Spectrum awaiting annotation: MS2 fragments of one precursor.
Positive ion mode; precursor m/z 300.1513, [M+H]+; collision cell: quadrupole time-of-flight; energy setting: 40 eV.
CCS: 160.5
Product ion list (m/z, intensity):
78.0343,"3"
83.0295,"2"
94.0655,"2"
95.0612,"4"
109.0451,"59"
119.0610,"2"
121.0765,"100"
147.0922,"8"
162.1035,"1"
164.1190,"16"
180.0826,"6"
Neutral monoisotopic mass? 299.1434
PRECURSOR_FORMULA: C17H19FN3O+
Assign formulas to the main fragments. 180.0826 C10H11FNO+, 147.0922 C9H11N2+, 121.0765 C7H9N2+, 109.0451 C7H6F+, 78.0343 C5H4N+
What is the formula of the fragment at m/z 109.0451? C7H6F+
Determine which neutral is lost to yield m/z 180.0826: C7H8N2
Substructure-indicative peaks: 109.0451 = fluorobenzyl
State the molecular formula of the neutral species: C17H18FN3O
Unsaturation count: 10
Substructures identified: amide, aniline nitrogen, benzene ring, pyridine, piperazine, aryl fluoride
Structure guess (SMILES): O=C(Cc1cccc(F)c1)N1CCN(c2ccccn2)CC1
